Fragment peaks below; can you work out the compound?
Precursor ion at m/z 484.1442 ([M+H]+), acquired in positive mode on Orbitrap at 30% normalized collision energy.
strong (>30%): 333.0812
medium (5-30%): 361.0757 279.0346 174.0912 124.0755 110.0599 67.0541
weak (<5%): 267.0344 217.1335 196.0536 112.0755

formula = C23H22FN5O4S
name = 1-{5-[(4-FLUOROPHENYL)CARBAMOYL]-1,3,4-THIADIAZOLE-2-CARBONYL}-N-(4-METHOXYPHENYL)PIPERIDINE-4-CARBOXAMIDE
smiles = COc1ccc(NC(=O)C2CCN(C(=O)c3nnc(C(=O)Nc4ccc(F)cc4)s3)CC2)cc1
